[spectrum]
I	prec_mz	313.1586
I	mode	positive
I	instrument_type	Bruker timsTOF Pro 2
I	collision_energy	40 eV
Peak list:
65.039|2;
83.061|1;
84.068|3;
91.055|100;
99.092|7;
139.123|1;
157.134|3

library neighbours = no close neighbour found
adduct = [M+H]+
formula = C15H24N2O3S
name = 1-(4-phenylmethanesulfonylpiperazin-1-yl)butan-2-ol
smiles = CCC(O)CN1CCN(S(=O)(=O)Cc2ccccc2)CC1
